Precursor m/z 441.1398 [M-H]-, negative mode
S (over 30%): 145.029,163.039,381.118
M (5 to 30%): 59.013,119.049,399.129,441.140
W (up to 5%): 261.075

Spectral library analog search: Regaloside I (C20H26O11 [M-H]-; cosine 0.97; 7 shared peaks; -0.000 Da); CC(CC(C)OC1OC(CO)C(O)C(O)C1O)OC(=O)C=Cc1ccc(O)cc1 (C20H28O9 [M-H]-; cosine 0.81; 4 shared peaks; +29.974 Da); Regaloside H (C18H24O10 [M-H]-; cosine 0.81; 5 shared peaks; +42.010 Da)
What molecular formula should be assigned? C20H26O11
Exercise: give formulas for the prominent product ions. 399.129 C18H23O10-; 381.118 C18H21O9-; 261.075 C14H13O5-; 163.039 C9H7O3-; 145.029 C9H5O2-; 119.049 C8H7O-; 59.013 C2H3O2-
Losses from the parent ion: C2H2O (ketene) to 399.129; C2H4O2 (acetic acid) to 381.118; C6H12O6 (a hexose) to 261.075
Chemical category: Lipids and lipid-like molecules / Glycerolipids
Which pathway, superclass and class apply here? Shikimates and Phenylpropanoids; Phenylpropanoids (C6-C3)
Structure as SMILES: CC(=O)OCC(COC(=O)C=Cc1ccc(O)cc1)OC1OC(CO)C(O)C(O)C1O
What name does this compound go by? Regaloside B
Instrument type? Orbitrap ID-X
Energy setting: 30% (normalized)
